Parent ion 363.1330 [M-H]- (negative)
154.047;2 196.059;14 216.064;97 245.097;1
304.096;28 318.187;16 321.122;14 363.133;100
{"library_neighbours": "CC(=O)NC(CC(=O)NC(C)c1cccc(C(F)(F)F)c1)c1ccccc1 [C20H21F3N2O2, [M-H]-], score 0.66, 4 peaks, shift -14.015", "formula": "C19H19F3N2O2", "smiles": "CC(=O)NC(CC(=O)NCc1ccc(C(F)(F)F)cc1)c1ccccc1", "instrument": "Bruker timsTOF Pro 2", "collision_energy": "20 eV", "ccs": "185.9"}
